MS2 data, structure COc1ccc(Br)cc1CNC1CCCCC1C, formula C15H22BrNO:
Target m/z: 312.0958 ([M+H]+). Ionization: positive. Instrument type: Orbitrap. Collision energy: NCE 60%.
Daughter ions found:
# +++, 30-100%
198.975 [C8H8BrO+], 168.964 [C7H6Br+]
# ++, 5-30%
186.975 [C7H8BrO+], 170.980 [C7H8Br+], 120.057 [C8H8O+], 92.062 [C7H8+], 91.054 [C7H7+], 90.046 [C7H6+], 89.038 [C7H5+], 55.054 [C4H7+]
# +, 0-5%
184.959 [C7H6BrO+]
